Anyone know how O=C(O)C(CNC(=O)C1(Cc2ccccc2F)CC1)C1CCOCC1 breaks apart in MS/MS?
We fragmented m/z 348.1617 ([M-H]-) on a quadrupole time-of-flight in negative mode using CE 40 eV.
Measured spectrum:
S, >30%: m/z 172.0769 [C11H10NO-]
M, 5-30%: m/z 157.0537 [C10H7NO-], 144.0459 [C9H6NO-]
W, <5%: m/z 170.0617, 154.0664 [C11H8N-], 144.0816 [C10H10N-], 143.0720 [C7H11O3-], 131.0376 [C8H5NO-]
CCS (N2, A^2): 184.7
